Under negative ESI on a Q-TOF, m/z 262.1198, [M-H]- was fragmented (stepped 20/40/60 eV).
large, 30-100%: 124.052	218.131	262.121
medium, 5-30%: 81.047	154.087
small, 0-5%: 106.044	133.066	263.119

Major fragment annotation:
218.131 C12H16N3O-; 154.087 C8H12NO2-; 124.052 C5H6N3O-
Which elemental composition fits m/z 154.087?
C8H12NO2-
Which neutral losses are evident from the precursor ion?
CO2 (carbon dioxide) to 218.131
State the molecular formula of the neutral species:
C13H17N3O3
Structure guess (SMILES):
Cc1nc(C(=O)N2CCC3(C(=O)O)CCCC23)c[nH]1
